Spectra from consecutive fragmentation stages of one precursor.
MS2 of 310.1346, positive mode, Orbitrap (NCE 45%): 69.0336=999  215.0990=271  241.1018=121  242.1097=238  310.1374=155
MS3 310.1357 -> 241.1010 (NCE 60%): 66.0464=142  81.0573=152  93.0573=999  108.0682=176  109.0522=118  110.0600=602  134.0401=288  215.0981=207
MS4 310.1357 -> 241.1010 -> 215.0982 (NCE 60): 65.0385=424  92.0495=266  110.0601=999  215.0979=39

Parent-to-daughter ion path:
C18H17FN3O+ -(C4H5O)-> C14H12FN3+ -(CN)-> C13H12FN2+
Q: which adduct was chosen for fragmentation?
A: [M+H]+
Q: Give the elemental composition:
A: C18H16FN3O
Q: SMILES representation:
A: Cc1ccn2c(NC(=O)C3CC3)c(-c3ccc(F)cc3)nc2c1
